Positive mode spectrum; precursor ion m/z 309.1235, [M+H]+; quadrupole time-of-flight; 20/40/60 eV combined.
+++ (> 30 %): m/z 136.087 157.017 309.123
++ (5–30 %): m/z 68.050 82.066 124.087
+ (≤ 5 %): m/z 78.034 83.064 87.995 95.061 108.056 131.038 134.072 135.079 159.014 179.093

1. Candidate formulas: C9H18FN6O3P (+0.1 ppm), C13H17ClN6O (+3.2 ppm), C7H19ClF2N6O3 (-4.2 ppm), C12H18F2N2O5 (-7.0 ppm); 45 CHNOPSFCl formulas within 10 ppm
2. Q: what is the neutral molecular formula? C13H17ClN6O
3. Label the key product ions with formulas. 157.017 C6H6ClN2O+, 136.087 C7H10N3+, 124.087 C6H10N3+
4. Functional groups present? amide; pyrazole; aryl chloride
5. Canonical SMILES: Cc1c(Cl)c(C(=O)NCc2nnc(C3CC3)n2C)nn1C
